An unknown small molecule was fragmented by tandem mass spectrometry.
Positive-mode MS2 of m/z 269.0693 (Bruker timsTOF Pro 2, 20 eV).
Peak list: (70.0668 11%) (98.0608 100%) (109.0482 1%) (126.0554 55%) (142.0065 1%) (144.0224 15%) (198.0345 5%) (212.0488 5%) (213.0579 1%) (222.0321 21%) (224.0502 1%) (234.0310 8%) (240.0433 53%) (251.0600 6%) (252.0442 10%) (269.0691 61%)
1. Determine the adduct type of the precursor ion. [M+H]+
2. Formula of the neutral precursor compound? C12H13ClN2O3
3. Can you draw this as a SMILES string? O=C1CCC(C(=O)Nc2cc(Cl)ccc2O)CN1
